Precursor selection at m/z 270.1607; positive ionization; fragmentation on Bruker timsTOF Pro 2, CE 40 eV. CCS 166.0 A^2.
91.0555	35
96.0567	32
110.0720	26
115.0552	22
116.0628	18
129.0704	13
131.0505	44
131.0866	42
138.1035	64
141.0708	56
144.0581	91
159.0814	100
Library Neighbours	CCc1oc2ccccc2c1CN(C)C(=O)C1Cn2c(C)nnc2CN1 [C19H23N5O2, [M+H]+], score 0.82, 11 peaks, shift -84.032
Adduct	[M+H]+
Neutral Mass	269.1528
Candidate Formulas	C8H21ClFN7 (+1.2 ppm), C16H19N3O (+2.3 ppm), C15H24ClNO (-4.5 ppm); 11 CHNOPSFCl formulas within 10 ppm
Formula	C16H19N3O
Fragments	159.0814 C11H11O+, 144.0581 C8H6N3+, 138.1035 C7H12N3+
Name	N-[1-(2H-chromen-3-yl)ethyl]-1-ethyl-1H-pyrazol-4-amine
Smiles	CCn1cc(NC(C)C2=Cc3ccccc3OC2)cn1
